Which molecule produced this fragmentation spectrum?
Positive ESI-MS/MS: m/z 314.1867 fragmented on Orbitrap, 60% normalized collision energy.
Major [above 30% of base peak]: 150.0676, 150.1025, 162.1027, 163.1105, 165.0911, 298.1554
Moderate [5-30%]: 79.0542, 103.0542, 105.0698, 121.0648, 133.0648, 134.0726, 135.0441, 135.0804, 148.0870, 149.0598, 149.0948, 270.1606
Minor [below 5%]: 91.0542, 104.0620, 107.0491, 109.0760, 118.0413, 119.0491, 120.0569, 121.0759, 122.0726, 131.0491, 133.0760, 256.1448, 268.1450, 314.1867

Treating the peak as [M+H]+ leaves a neutral of 314.1867 - 1.0073 = 313.1794 Da.
Of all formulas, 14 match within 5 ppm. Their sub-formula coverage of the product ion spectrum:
C18H23N3O2 +1.3 ppm, 100%
C15H24FN3O3 -2.4 ppm, 99%
C8H21F2N9O2 +2.5 ppm, 69%
Coverage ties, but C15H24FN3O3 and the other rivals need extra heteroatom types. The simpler C18H23N3O2 is right (+1.3 ppm; RDBE 9).
Fragment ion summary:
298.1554 C17H20N3O2+, loss of CH4
165.0911 C10H13O2+, loss of C8H11N3
163.1105 C9H13N3+, loss of C9H11O2
162.1027 C9H12N3+, loss of C9H12O2
150.1025 C8H12N3+, loss of C10H12O2
150.0676 C9H10O2+, loss of C9H14N3
149.0948 C8H11N3+, loss of C10H13O2
133.0648 C9H9O+, loss of C9H15N3O
105.0698 C8H9+, loss of C10H15N3O2
Best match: O(C)c1ccc(CCNc2nc(C)nc3c2CCC3)cc1OC [C18H23N3O2]
